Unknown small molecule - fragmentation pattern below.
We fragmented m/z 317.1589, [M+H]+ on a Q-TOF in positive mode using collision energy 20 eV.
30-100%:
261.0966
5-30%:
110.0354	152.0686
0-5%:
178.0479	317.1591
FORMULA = C14H19F3N4O
SMILES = CC(C)(C)n1cc(NC(=O)N2CC=C(C(F)(F)F)CC2)cn1
